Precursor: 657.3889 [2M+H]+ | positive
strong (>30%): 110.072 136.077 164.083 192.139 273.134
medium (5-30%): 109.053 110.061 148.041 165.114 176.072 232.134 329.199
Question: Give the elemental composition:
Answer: C18H24N4O2
Question: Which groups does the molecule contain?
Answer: lactam; aniline nitrogen; benzene ring; pyrazole
Question: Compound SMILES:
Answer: CC(C)COc1cccc(NC2CCN(c3cnn(C)c3)C2=O)c1
Question: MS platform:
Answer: Bruker timsTOF Pro 2
Question: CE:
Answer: 60 eV
Question: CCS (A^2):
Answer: 255.4
